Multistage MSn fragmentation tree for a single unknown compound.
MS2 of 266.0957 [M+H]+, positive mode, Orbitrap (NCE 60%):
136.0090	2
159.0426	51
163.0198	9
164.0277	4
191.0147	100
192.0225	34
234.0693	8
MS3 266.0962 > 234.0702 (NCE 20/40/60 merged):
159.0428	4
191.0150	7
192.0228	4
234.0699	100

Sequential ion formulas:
C12H16N3O2S+ -(CH4O)-> C11H12N3OS+
1. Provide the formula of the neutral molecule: C12H15N3O2S
2. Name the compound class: Organoheterocyclic compounds > Benzimidazoles > 2-benzimidazolylcarbamic acid esters
3. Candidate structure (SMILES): CCCSc1ccc2nc(NC(=O)OC)[nH]c2c1
4. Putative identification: albendazole
